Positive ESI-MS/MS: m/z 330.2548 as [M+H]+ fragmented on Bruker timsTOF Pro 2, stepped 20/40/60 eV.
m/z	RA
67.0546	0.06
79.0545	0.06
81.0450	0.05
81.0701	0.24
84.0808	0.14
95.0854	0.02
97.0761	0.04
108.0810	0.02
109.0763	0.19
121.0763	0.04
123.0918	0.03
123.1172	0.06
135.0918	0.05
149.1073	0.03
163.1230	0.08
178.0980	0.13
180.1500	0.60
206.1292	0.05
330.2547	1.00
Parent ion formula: C20H32N3O+. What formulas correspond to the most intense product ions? 180.1500 C10H18N3+; 178.0980 C9H12N3O+; 163.1230 C10H15N2+; 123.1172 C9H15+; 109.0763 C6H9N2+; 84.0808 C5H10N+; 81.0701 C6H9+; 79.0545 C6H7+. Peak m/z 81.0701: C6H9+. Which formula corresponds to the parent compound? C20H31N3O. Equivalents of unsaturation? 7. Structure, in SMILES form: CCn1cc(C2CCN(C(=O)C3CCC4(CCC4)CC3)CC2)cn1.
